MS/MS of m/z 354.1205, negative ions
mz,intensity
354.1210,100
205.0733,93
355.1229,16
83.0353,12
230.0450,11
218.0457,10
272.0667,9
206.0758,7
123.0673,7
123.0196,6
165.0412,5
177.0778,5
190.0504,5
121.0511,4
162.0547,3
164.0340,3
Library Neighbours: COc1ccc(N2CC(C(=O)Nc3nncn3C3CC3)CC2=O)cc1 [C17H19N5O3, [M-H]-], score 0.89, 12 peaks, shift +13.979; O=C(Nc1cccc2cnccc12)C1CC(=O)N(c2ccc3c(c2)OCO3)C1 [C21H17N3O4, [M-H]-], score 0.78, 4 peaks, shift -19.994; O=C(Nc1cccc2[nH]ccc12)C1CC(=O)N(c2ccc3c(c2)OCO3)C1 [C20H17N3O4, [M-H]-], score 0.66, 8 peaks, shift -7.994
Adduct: [M-H]-
Neutral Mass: 355.1281
Formula: C17H17N5O4
Fragments: 230.0450 C12H8NO4-, 218.0457 C11H8NO4-, 205.0733 C9H9N4O2-, 177.0778 C8H9N4O-, 165.0412 C6H5N4O2-, 123.0673 C5H7N4-, 123.0196 C5H3N2O2-, 83.0353 C2H3N4-
Groups: amide, lactam, benzene ring
Smiles: O=C(Nc1nncn1C1CC1)C1CC(=O)N(c2ccc3c(c2)OCO3)C1
Instrument: Bruker timsTOF Pro 2
Collision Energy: 20/40/60 eV combined
Ccs: 199.5
